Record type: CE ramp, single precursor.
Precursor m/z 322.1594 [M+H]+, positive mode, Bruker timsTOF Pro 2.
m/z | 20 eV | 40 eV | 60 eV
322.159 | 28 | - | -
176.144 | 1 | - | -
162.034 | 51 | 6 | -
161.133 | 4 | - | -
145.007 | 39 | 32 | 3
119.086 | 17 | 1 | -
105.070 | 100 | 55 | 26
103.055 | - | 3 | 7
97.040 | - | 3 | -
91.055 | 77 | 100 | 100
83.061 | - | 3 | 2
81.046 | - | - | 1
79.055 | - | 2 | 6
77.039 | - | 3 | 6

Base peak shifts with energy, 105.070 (C8H9+) first, then 91.055 (C7H7+) at the top of the ramp.
Fragments	145.007 C4H5N2O2S+, 119.086 C9H11+, 105.070 C8H9+, 91.055 C7H7+
Formula	C16H23N3O2S
Smiles	CC(C)C(CNS(=O)(=O)c1cnn(C)c1)Cc1ccccc1
